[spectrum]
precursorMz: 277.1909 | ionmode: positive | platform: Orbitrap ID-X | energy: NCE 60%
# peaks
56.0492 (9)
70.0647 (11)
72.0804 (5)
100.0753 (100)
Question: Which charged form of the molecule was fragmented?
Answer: [M+H]+
Question: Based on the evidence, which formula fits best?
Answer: C16H24N2O2
Question: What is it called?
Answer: Molindone
Question: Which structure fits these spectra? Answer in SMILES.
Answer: [nH]1c(C)c(CC)c2c1CCC(CN1CCOCC1)C2=O
